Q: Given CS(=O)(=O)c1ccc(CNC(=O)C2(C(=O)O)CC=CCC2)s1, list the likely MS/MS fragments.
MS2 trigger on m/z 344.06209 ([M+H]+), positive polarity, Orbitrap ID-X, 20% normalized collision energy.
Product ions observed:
81.06976 : 11, 93.06979 : 3, 112.02142 : 3, 113.00551 : 14, 136.07565 : 10, 174.98830 : 100, 298.05701 : 23, 344.06204 : 4
